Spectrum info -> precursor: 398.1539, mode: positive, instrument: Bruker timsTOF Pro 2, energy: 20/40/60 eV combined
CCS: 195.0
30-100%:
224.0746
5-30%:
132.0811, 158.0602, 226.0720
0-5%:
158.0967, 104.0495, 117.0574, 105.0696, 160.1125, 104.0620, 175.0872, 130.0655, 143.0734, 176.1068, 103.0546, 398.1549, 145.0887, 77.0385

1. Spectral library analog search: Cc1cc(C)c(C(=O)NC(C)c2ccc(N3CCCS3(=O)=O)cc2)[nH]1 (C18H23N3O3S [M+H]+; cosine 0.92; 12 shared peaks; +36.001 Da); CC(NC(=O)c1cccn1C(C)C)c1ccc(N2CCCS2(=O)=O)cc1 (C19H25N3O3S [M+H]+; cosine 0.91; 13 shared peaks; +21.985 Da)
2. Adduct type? [M+H]+
3. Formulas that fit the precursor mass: C14H29ClN5O2PS (-0.5 ppm), C15H29Cl2N5OS (-0.9 ppm), C21H23N3O3S (+1.5 ppm), C16H21ClFN7O2 (+9.3 ppm); 118 CHNOPSFCl formulas within 10 ppm
4. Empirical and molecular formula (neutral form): C21H23N3O3S
5. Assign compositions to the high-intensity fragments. 224.0746 C11H14NO2S+; 158.0602 C10H8NO+; 132.0811 C9H10N+
6. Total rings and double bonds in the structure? 12
7. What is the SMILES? c1cc(C(C)NC(=O)c2c(C)[nH]c3ccccc23)ccc1N1CCCS1(=O)=O
8. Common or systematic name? N-{1-[4-(1,1-dioxo-1lambda6,2-thiazolidin-2-yl)phenyl]ethyl}-2-methyl-1H-indole-3-carboxamide
